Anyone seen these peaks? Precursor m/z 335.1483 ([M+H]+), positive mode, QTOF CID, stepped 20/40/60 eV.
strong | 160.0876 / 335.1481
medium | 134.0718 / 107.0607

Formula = C17H17F3N4
Smiles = Cc1cc(C)n2cc(CNc3cccc(CC(F)(F)F)c3)nc2n1
